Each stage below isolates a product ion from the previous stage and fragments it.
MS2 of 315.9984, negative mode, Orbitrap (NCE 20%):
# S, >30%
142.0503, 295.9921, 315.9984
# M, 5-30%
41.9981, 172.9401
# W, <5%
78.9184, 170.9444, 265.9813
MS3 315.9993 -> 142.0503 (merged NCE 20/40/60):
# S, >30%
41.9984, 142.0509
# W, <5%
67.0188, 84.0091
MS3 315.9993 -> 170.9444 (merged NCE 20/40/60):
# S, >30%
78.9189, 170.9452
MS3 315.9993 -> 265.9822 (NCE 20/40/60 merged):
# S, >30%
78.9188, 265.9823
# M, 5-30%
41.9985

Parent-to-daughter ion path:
C12H12BrFNO3- -(C6H4BrF)-> C6H8NO3-
C12H12BrFNO3- -(CH3FO)-> C11H9BrNO2-
What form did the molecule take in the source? [M-H]-
Write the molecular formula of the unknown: C12H13BrFNO3
SMILES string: O=C(NC1(CO)CCOC1)c1ccc(Br)cc1F
